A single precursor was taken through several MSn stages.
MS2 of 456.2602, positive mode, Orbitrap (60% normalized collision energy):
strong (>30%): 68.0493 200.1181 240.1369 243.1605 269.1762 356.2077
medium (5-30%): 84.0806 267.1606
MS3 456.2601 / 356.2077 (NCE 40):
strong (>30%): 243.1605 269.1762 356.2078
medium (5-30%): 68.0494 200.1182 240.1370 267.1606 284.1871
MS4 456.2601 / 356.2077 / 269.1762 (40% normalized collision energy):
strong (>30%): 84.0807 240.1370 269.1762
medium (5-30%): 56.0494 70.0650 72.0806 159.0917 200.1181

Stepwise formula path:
C24H34N5O4+, minus C5H8O2 gives C19H26N5O2+, minus C3H5NO2 gives C16H21N4+
{"adduct": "[M+H]+", "formula": "C24H33N5O4", "smiles": "Cc1cc(N2CCN(C3CC(C(=O)O)N(C(=O)OC(C)(C)C)C3)CC2)n(-c2ccccc2)n1"}
